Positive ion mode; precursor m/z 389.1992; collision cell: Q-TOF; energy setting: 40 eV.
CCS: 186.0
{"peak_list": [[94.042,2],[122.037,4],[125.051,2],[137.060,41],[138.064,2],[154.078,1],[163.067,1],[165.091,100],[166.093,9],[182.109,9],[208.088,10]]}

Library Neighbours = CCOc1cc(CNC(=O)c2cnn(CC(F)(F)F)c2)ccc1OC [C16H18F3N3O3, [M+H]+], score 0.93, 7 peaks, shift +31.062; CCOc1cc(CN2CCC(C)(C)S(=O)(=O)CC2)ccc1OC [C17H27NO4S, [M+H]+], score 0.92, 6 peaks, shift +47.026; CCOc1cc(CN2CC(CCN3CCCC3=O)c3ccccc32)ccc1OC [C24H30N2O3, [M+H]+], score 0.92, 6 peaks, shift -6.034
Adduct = [M+H]+
Formula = C20H25FN4O3
Fragments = 208.088 C10H11FN3O+; 182.109 C9H13FN3+; 165.091 C10H13O2+; 137.060 C8H9O2+
Smiles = c1ccc(F)c(N2CCC(NC(=O)NCc3ccc(OC)c(OCC)c3)C2)n1
